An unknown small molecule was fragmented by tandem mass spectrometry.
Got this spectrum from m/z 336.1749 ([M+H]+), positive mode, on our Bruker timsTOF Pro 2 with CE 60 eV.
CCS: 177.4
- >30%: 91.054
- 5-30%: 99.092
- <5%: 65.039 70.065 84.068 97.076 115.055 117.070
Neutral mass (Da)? 335.1667
What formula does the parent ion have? C17H26N3O2S+
Which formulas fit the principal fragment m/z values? 99.092 C5H11N2+, 97.076 C5H9N2+, 91.054 C7H7+, 70.065 C4H8N+, 65.039 C5H5+
Annotation, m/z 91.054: C7H7+
Proposed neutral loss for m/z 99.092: C12H15NO2S
Do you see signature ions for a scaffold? 91.054 = benzyl/tropylium
Elemental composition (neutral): C17H25N3O2S
Unsaturation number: 7
Does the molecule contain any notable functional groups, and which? amide, tertiary amine, thioether, benzene ring, piperazine
Identify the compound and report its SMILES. c1cccc(CSC(C)C(=O)N2CCN(CC(=O)NC)CC2)c1
